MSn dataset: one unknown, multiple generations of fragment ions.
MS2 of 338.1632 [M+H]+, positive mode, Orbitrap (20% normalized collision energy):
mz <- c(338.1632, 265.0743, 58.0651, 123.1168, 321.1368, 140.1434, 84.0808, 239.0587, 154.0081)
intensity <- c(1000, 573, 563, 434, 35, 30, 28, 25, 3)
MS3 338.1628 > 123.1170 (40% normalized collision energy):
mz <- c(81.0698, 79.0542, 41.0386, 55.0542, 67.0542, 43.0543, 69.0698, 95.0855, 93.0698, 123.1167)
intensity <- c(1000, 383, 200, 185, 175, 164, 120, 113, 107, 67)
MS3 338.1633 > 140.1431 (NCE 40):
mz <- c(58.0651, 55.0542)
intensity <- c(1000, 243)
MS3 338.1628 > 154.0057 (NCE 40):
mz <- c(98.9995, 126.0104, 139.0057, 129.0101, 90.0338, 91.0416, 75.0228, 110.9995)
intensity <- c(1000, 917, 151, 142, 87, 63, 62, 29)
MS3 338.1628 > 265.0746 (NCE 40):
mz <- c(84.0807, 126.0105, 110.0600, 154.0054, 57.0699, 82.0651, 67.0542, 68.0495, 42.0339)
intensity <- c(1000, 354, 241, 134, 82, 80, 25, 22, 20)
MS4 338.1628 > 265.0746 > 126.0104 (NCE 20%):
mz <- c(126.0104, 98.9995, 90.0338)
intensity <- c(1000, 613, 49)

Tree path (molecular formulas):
C17H25ClN3O2+ -(C8H10ClN3O2)-> C9H15+
C17H25ClN3O2+ -(C8H7ClN2O2)-> C9H18N+
C17H25ClN3O2+ -(C10H20N2O)-> C7H5ClNO+
C17H25ClN3O2+ -(C4H11N)-> C13H14ClN2O2+ -(C7H9NO2)-> C6H5ClN+
1. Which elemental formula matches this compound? C17H24ClN3O2
2. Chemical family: Amino acids, peptides, and analogues
3. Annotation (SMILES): CC1(C)CC(NC(=O)C(=O)Nc2ccc(Cl)cc2)CC(C)(C)N1
